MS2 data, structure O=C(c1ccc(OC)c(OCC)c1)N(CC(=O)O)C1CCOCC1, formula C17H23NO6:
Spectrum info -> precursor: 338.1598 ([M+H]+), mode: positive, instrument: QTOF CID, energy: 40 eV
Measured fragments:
179.0713; 100 | 151.0394; 69 |
123.0452; 8 | 91.0538; 6 |
151.0769; 4 | 93.0337; 3 |
77.0395; 3 | 152.0831; 2 |
67.0538; 2
